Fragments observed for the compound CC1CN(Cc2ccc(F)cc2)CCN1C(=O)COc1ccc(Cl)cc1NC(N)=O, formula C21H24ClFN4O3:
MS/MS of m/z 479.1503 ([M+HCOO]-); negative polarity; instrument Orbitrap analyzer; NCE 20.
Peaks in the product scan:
intense [above 30% of base peak]: 182.0010 / 433.1423
moderate [5-30%]: 41.9983 [CNO-] / 390.1370
faint [below 5%]: 154.0063 [C7H5ClNO-]
